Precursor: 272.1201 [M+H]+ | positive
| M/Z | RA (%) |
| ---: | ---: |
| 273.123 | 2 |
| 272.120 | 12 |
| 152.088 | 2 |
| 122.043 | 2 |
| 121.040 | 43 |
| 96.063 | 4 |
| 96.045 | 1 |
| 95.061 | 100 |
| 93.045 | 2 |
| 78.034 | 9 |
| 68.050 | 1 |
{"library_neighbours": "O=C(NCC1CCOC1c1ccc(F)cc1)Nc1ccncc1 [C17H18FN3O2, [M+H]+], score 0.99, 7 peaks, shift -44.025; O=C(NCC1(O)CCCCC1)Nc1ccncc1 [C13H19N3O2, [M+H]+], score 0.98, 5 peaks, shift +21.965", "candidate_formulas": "C15H14FN3O (+2.7 ppm), C10H14F5N3 (+7.5 ppm), C10H23ClNO3P (+8.9 ppm), C10H17N5O2S (+9.3 ppm); 21 CHNOPSFCl formulas within 10 ppm", "formula": "C15H14FN3O", "fragments": "121.040 C6H5N2O+, 95.061 C5H7N2+, 78.034 C5H4N+", "smiles": "O=C(Nc1ccncc1)NC1CC1c1ccc(F)cc1", "instrument": "Bruker timsTOF Pro 2", "collision_energy": "20/40/60 eV combined", "ccs": "165.2"}
